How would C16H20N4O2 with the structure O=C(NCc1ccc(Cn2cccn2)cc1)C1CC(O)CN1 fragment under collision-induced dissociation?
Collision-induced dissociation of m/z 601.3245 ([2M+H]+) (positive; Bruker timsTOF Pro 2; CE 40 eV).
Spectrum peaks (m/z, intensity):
* {233.129, 100} "C13H17N2O2+"
* {301.166, 72} "C16H21N4O2+"
* {188.119, 18} "C11H14N3+"
* {86.060, 11} "C4H8NO+"
* {120.081, 9} "C8H10N+"
* {221.083, 3} "C13H9N4+"
